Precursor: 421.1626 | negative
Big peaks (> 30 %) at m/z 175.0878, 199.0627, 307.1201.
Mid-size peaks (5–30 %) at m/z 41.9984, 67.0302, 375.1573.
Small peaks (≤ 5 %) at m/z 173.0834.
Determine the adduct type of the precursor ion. [M+HCOO]-. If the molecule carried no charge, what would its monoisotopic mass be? 376.1648. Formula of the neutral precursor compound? C20H20N6O2. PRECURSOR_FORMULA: C21H21N6O4-. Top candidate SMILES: O=C(NCc1cccnc1-n1ccnc1)Nc1cccc(C(=O)NC2CC2)c1. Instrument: Orbitrap ID-X. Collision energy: NCE 20.
